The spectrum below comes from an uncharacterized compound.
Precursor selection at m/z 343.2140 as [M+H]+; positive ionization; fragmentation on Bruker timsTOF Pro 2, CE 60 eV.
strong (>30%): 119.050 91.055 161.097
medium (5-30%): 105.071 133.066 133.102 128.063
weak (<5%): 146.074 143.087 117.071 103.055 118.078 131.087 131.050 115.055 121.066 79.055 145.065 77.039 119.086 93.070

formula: C19H26N4O2
groups: alcohol, tertiary amine, benzene ring, piperidine
smiles: c1ccc(CN2CCCC(O)(Cn3ccnn3)C2)c2c1CC(C)(C)O2
